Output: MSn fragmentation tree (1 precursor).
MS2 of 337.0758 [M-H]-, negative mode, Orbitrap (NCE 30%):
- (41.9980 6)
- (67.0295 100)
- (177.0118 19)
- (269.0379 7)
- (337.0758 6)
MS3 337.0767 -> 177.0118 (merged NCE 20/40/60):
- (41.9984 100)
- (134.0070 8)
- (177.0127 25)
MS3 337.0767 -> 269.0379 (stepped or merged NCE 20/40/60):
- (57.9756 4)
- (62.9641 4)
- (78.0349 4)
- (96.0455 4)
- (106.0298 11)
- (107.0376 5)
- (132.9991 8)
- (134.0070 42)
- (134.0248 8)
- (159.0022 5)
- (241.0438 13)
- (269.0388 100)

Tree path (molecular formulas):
C17H13N4O2S- -(C9H8N2O)-> C8H5N2OS-
C17H13N4O2S- -(C3H4N2)-> C14H9N2O2S-
FORMULA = C17H14N4O2S
SMILES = n1csc2cc(C(=O)NCC(c3ccco3)n3cccn3)ccc12
